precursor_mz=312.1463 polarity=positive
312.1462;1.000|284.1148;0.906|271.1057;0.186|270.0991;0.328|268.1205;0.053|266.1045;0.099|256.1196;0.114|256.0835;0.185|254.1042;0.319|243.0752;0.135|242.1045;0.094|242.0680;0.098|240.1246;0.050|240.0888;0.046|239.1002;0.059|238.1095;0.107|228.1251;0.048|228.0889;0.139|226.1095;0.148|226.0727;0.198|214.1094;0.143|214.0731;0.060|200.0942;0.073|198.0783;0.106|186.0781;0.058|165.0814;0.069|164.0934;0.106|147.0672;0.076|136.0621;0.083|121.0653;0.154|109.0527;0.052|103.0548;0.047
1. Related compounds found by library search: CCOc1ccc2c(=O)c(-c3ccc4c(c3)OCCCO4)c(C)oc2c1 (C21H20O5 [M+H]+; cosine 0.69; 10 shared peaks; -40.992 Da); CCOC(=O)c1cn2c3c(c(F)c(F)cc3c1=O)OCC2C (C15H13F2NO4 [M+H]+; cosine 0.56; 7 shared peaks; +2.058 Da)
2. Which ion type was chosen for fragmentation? [M+H]+
3. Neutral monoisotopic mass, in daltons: 311.1382
4. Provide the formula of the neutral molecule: C16H17N5O2
5. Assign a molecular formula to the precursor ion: C16H18N5O2+
6. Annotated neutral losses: C2H4 (ethylene) to 284.1148
7. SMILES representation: CCn1cnc2c(Nc3ccc4c(c3)OCCCO4)ncnc21
8. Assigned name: N-(3,4-dihydro-2H-1,5-benzodioxepin-7-yl)-9-ethyl-9H-purin-6-amine
9. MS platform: Bruker timsTOF Pro 2
10. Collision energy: 40 eV
11. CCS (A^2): 177.1
